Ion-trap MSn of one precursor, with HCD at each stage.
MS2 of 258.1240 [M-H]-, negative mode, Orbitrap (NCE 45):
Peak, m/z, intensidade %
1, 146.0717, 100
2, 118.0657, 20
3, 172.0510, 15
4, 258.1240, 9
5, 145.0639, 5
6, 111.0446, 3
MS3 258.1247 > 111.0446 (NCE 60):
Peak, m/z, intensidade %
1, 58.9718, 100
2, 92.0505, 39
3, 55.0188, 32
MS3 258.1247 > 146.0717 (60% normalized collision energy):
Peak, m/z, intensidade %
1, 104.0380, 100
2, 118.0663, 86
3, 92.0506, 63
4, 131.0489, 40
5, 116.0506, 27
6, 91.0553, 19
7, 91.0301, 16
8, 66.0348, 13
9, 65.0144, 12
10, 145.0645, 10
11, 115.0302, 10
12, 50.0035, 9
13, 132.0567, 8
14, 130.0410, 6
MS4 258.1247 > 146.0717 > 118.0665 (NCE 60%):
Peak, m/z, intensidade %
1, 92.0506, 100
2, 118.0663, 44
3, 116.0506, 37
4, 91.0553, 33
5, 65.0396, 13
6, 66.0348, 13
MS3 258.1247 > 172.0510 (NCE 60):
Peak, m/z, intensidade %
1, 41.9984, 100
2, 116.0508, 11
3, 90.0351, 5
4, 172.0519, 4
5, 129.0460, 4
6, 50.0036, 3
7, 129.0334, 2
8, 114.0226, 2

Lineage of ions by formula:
C14H16N3O2- -(C8H9N3)-> C6H7O2-
C14H16N3O2- -(C6H8O2)-> C8H8N3- -(N2)-> C8H8N-
C14H16N3O2- -(C5H10O)-> C9H6N3O-
formula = C14H17N3O2
smiles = Cc1[nH]nc2cc(NC(=O)C3CCOCC3)ccc12
